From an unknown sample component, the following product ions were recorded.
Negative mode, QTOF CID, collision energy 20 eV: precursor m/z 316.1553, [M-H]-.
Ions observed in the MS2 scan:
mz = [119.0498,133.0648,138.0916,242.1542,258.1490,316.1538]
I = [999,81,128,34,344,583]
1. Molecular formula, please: C18H23NO4
2. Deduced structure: O=C(NC(C)c1ccc(OCC(=O)O)cc1)C1CCC=CCC1
3. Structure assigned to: 2-(4-{1-[(cyclohept-4-en-1-yl)formamido]ethyl}phenoxy)acetic acid
